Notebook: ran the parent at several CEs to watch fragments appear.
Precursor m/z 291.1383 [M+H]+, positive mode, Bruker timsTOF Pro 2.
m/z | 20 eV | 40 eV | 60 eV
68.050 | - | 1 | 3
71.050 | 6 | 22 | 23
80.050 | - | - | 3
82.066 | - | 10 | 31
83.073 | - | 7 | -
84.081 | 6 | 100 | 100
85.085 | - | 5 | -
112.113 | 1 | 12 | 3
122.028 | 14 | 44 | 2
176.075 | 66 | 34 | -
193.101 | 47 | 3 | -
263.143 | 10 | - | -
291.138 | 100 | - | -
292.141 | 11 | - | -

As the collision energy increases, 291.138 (C12H23N2O4S+) gives way to 84.081 (C5H10N+) as the dominant ion.
Main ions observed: 193.101 C7H17N2O2S+; 176.075 C7H14NO2S+; 122.028 C3H8NO2S+; 112.113 C7H14N+; 84.081 C5H10N+; 82.066 C5H8N+; 71.050 C4H7O+. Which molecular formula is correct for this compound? C12H22N2O4S. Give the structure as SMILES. CCS(=O)(=O)N1CCC(NC(=O)C2CCCO2)CC1. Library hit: N-[1-(ethanesulfonyl)piperidin-4-yl]oxolane-2-carboxamide.
